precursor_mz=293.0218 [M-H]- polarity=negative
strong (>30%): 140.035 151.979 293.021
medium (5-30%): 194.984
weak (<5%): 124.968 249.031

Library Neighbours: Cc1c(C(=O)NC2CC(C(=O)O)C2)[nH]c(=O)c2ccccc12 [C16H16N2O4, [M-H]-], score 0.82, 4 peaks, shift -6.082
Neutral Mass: 294.0286
Candidate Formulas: C10H7ClF4N4 (-1.6 ppm), C10H9F3N2O3S (+1.6 ppm), C15H7ClN4O (-6.0 ppm); 73 CHNOPSFCl formulas within 10 ppm
Formula: C10H9F3N2O3S
Fragments: 194.984 C5H2F3N2OS-, 151.979 C4HF3NS-, 140.035 C6H6NO3-
Smiles: O=C(NCC1(C(=O)O)CC1)c1ncsc1C(F)(F)F
Instrument: Bruker timsTOF Pro 2
Collision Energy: 20 eV
Ccs: 172.2
